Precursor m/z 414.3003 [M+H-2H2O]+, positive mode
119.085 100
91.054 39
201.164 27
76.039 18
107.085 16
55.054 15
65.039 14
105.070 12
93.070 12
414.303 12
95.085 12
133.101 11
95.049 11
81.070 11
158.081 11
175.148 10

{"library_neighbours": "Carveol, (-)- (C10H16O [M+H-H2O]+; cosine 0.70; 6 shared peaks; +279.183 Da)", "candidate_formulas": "C26H43NO5 (+0.1 ppm), C27H47NS2 (-1.9 ppm), C23H44FNO6 (-2.5 ppm); 14 CHNOPSFCl formulas within 5 ppm", "formula": "C26H43NO5", "fragments": "201.164 C15H21+; 119.085 C9H11+; 107.085 C8H11+; 91.054 C7H7+; 76.039 C2H6NO2+", "np_class": "Terpenoids; Steroids; Cholane steroids", "groups": "carboxylic acid; amide; alcohol; steroid-type tetracycle", "smiles": "CC(CCC(=O)NCC(=O)O)C1CCC2C3C(O)CC4CC(O)CCC4(C)C3CCC12C", "reported_from": "Homo sapiens", "instrument": "Orbitrap ID-X, MSn scans merged into one pseudo-MS2", "collision_energy": "NCE 20/30/40/60 merged"}
